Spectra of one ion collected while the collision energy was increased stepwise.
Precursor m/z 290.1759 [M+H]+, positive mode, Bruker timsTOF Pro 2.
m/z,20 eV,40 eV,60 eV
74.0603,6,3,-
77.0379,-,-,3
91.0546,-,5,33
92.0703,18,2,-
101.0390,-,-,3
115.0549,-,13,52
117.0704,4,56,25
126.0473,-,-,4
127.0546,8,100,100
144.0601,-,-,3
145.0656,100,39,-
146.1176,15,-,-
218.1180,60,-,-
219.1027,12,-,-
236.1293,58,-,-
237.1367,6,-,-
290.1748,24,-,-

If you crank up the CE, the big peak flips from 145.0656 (C10H9O+) to 127.0546 (C10H7+).
1. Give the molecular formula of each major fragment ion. 236.1293 C13H18NO3+; 219.1027 C13H15O3+; 218.1180 C13H16NO2+; 146.1176 C7H16NO2+; 145.0656 C10H9O+; 127.0546 C10H7+; 117.0704 C9H9+; 115.0549 C9H7+
2. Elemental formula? C17H23NO3
3. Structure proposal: O=C(NCC(O)COCC1CC1)C1CC1c1ccccc1
